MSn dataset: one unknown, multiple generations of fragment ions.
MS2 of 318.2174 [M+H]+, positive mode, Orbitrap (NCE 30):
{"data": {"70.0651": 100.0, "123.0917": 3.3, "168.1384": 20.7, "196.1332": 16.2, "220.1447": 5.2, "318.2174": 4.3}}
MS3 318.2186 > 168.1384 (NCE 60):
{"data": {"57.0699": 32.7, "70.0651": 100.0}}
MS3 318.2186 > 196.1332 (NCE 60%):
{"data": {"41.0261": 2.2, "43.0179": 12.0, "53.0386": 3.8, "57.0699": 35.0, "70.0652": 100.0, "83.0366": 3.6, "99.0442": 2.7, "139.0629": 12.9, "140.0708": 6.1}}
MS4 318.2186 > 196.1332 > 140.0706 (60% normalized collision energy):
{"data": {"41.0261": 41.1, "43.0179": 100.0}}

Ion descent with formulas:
C18H28N3O2+ -(C8H10N2O)-> C10H18NO+
C18H28N3O2+ -(C7H10N2)-> C11H18NO2+ -(C4H8)-> C7H10NO2+
Formula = C18H27N3O2
Smiles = CCc1cccnc1NC(=O)C1CCCN1C(=O)CC(C)(C)C
